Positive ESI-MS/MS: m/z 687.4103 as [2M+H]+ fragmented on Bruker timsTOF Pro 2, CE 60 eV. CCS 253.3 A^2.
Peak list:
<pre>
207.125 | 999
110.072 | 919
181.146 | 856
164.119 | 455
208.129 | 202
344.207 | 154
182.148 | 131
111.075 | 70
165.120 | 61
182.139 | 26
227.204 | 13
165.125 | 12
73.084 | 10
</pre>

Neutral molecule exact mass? 343.2008
Molecular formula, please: C18H25N5O2
Which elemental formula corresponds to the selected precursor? C36H51N10O4+
Which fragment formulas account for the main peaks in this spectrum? 344.207 C18H26N5O2+; 207.125 C10H15N4O+; 181.146 C9H17N4+; 164.119 C9H14N3+; 110.072 C5H8N3+
Can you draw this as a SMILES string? CC(C)C(NC(=O)NCCOc1ccccc1)c1nnc2n1CCC2
